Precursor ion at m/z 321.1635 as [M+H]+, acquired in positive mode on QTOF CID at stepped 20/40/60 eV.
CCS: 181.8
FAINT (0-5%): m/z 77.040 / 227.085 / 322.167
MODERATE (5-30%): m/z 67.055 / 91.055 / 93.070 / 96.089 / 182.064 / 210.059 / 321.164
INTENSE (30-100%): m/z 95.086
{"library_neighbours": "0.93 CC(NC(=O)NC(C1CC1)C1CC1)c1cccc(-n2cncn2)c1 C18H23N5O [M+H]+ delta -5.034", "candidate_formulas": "C11H23F3N2O5 (+1.0 ppm), C17H24N2O2S (+1.2 ppm), C12H25ClN6S (+3.8 ppm); 34 CHNOPSFCl formulas within 10 ppm", "formula": "C17H24N2O2S", "groups": "amide; thioether", "smiles": "O=C(CSCc1noc2c1CCCC2)NC(C1CC1)C1CC1"}
